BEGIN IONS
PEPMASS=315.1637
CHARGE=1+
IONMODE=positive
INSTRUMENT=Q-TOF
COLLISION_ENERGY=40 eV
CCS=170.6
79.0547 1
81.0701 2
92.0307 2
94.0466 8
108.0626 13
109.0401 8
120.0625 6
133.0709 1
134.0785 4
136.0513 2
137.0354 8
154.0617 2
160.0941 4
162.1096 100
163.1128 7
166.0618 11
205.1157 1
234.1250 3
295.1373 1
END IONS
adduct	[M+H]+
neutral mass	314.1554
formula	C14H20F2N4O2
precursor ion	C14H21F2N4O2+
groups	amide, methoxy, tertiary amine, piperidine, pyrimidine
smiles	COc1cc(C(=O)NCC2CCN(CC(F)F)CC2)ncn1
